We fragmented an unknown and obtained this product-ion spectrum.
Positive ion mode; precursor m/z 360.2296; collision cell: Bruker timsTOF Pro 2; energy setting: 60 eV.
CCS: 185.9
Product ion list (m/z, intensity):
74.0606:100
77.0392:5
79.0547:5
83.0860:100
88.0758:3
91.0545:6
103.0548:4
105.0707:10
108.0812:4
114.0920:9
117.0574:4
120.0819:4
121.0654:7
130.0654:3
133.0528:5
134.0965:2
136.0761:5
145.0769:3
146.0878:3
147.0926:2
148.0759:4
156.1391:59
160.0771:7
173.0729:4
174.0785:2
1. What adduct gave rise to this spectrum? [M+H]+
2. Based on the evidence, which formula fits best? C20H29N3O3
3. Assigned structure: Cc1cc(C)cc(OCc2noc(CN(CCO)C3CCCCC3)n2)c1
